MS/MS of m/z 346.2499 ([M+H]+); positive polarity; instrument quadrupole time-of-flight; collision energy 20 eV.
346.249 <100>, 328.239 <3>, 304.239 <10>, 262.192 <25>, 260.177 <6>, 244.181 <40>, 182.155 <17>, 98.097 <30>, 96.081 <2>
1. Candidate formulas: C17H32FN3O3 (-0.4 ppm), C20H31N3O2 (+2.9 ppm), C10H29F2N9O2 (+4.0 ppm); 14 CHNOPSFCl formulas within 10 ppm
2. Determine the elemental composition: C20H31N3O2
3. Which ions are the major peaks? 304.239 C18H30N3O+; 262.192 C15H24N3O+; 244.181 C15H22N3+; 182.155 C11H20NO+; 98.097 C6H12N+
4. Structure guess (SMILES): CC(=O)Nc1cc(NCC2CCN(C(=O)C(C)(C)C)CC2)ccc1C
